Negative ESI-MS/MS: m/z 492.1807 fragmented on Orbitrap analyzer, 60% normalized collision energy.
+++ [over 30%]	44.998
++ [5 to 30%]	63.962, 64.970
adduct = [M+HCOO]-
candidate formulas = C22H29N3O5S (-0.7 ppm), C19H33ClF3NO3S (+0.7 ppm), C17H29F4N3O4S (+2.3 ppm), C17H32F3N3O3S2 (-2.7 ppm); 87 CHNOPSFCl formulas within 5 ppm
formula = C22H29N3O5S
rdbe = 10
smiles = COc1cccc(OC)c1C(=O)NCCS(=O)(=O)N1CCN(Cc2ccccc2)CC1
